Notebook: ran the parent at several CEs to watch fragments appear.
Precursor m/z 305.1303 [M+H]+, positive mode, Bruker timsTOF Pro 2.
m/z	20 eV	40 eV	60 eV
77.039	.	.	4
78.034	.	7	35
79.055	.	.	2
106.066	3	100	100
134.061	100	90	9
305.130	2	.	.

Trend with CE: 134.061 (C8H8NO+) dominant early, 106.066 (C7H8N+) dominant late.
{"fragments": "134.061 C8H8NO+, 106.066 C7H8N+, 78.034 C5H4N+", "formula": "C16H17FN2O3", "smiles": "COc1cc(OC)c(NC(=O)CCc2ccccn2)cc1F"}
